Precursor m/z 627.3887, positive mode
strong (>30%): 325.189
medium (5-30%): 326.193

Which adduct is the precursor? [2M+Na]+
What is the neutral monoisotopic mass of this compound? 302.1994
So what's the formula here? C18H26N2O2
Which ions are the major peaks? 325.189 C18H26N2NaO2+
Which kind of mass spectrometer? Bruker timsTOF Pro 2
CE: stepped 20/40/60 eV
Collision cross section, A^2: 247.4
